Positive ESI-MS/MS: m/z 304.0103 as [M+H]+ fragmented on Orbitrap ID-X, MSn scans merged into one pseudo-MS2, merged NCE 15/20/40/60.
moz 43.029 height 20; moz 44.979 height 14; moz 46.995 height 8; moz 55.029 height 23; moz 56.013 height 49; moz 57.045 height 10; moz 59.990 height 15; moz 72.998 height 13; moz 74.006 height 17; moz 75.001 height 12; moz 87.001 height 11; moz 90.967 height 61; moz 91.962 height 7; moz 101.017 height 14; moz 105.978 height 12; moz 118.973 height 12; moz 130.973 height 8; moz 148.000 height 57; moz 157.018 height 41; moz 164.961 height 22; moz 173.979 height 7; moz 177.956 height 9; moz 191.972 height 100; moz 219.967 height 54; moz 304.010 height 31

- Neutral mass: 303.0031
- Candidate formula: C7H9N7OS3
- Which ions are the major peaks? 219.967 C5H6N3OS3+, 191.972 C4H6N3S3+, 157.018 C4H5N4OS+, 148.000 C3H6N3S2+, 56.013 C2H2NO+
- Predicted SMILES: C(Sc1nnnn1C)C(=O)Nc1nnc(SC)s1
- Any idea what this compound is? N-[5-(methylsulfanyl)-1,3,4-thiadiazol-2-yl]-2-[(1-methyl-1H-tetrazol-5-yl)sulfanyl]acetamide
